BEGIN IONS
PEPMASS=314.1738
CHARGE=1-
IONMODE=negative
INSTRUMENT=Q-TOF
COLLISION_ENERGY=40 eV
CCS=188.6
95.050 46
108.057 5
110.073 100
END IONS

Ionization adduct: [M-H]-. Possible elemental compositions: C15H21N7O (+1.0 ppm), C15H29N3S2 (+2.5 ppm), C13H26N5O2P (-4.2 ppm), C10H27FN5O3P (-7.9 ppm); 21 CHNOPSFCl formulas within 10 ppm. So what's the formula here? C15H21N7O. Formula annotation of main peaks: 110.073 C5H8N3-; 108.057 C5H6N3-; 95.050 C6H7O-. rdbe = 9. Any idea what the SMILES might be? Cc1cc(NC(=O)NC2CCN(c3ncccn3)CC2)n(C)n1.
